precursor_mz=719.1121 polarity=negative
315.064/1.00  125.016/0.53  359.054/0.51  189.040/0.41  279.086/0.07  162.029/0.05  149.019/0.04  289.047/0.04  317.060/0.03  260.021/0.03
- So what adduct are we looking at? [2M-H]-
- From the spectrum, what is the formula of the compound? C14H12ClF3N4O2
- Write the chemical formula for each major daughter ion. 279.086 C13H10F3N4-; 162.029 C5H3F3N3-; 125.016 C7H6Cl-
- Structural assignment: O=C(O)c1ccc(Cl)c(CN2CCn3c(nnc3C(F)(F)F)C2)c1
- Instrument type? Bruker timsTOF Pro 2
- CE: 60 eV
- Collision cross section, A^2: 252.4
